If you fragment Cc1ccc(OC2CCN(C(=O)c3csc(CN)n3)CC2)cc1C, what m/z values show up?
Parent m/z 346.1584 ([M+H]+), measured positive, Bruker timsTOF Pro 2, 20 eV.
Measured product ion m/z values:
126.0012 (3), 141.0124 (21), 170.0390 (13), 195.0595 (3), 207.0592 (23), 224.0859 (80), 246.0590 (13), 275.0856 (9), 329.1321 (19), 346.1589 (100)
